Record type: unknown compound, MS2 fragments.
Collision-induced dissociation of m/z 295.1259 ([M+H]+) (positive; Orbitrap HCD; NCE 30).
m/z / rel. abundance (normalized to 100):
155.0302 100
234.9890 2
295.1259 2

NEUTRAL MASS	294.1180
PRECURSOR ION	C15H17F2N2O2+
FRAGMENTS	155.0302 C8H5F2O+
FORMULA	C15H16F2N2O2
RDBE	8
GROUPS	amide; lactam; benzene ring; piperazine; aryl fluoride
SMILES	Cc1cc(F)c(C(=O)N2CCN3C(=O)CCC3C2)cc1F
